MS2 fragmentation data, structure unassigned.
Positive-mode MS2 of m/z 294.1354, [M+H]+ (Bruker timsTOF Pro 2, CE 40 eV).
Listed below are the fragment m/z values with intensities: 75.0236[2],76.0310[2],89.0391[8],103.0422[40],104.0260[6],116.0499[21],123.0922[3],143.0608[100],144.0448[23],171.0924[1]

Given [M+H]+, one obtains M = 294.1354 - 1.0073 = 293.1281 Da.
A 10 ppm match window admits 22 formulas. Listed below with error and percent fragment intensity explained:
C16H15N5O +1.6 ppm, 100%
C13H16FN5O2 -2.3 ppm, 100%
C14H20N3O2P -4.1 ppm, 100%
C15H20ClN3O -4.7 ppm, 100%
Coverage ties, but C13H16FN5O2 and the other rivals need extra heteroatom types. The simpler C16H15N5O is right (+1.6 ppm; RDBE 12).
Interpretation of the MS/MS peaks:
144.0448 C9H6NO+, loss of C7H10N4
116.0499 C8H6N+, loss of C8H10N4O
103.0422 C7H5N+, loss of C9H11N4O
89.0391 C7H5+, loss of C9H11N5O
Annotation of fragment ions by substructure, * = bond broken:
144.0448 *c1ccc(C(=O)N(*)CC)cc1
The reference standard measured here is N-ethyl-N-(pyridin-4-yl)-4-(1H-1,2,3-triazol-1-yl)benzamide, C16H15N5O, c1cnccc1N(CC)C(=O)c1ccc(-n2ccnn2)cc1.
